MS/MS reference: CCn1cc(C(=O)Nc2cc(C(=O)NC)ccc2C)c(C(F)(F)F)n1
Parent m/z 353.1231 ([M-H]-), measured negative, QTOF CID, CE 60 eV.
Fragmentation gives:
30-100%: 106.0040 123.0365 [C6H4FN2-] 163.0486 [C6H6F3N2-]
5-30%: 85.9974 87.0053 132.0463 134.0094 [C4HF3N2-] 148.0266 [C5H3F3N2-]
Collision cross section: 186.0
